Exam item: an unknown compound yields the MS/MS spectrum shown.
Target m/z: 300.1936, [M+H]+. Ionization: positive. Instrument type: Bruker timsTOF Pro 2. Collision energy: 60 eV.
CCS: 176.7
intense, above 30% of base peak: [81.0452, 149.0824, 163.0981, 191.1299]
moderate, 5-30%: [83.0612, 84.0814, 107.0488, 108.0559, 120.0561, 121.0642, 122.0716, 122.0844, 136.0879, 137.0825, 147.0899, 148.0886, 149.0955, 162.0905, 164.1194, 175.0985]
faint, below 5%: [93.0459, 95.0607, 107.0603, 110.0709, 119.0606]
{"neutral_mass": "299.1858", "precursor_ion": "C15H22N7+", "formula": "C15H21N7", "rdbe": "9", "groups": "pyrrolidine; pyrimidine", "name": "N-methyl-6-(2-{[(2-methylpyrimidin-4-yl)amino]methyl}pyrrolidin-1-yl)pyrimidin-4-amine", "smiles": "CNc1cc(N2CCCC2CNc2ccnc(C)n2)ncn1"}
